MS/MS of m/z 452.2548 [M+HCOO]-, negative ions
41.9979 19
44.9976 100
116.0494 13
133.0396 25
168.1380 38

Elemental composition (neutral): C25H33N3O2. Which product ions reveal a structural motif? 41.9979 = cyanate. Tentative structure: CC(C)C1CCC(C(=O)NC(Cc2ccccc2)C(=O)NCc2ccccn2)CC1. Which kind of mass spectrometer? Orbitrap ID-X. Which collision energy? 60% (normalized).
